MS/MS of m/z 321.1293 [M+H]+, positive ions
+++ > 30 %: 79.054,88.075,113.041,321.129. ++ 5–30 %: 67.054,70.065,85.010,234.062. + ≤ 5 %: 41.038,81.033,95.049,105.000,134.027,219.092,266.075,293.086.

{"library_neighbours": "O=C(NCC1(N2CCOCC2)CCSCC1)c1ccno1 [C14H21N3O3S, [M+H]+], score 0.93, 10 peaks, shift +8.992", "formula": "C13H24N2O3S2", "fragments": "234.062 C9H16NO2S2+, 219.092 C9H17NO3S+, 134.027 C4H8NO2S+, 113.041 C6H9S+, 88.075 C4H10NO+, 85.010 C4H5S+, 81.033 C5H5O+, 70.065 C4H8N+", "smiles": "O=S(=O)(NCC1(N2CCOCC2)CCSCC1)C1CC1", "instrument": "Orbitrap ID-X", "collision_energy": "stepped or merged NCE 20/30/45/60"}
